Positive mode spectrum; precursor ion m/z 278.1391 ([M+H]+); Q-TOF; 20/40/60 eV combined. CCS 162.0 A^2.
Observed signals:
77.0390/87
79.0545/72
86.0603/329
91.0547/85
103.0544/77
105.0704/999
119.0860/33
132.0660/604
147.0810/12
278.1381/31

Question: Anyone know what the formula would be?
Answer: C15H19NO4
Question: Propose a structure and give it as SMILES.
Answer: CC(CC(=O)N1CCOCC1C(=O)O)c1ccccc1
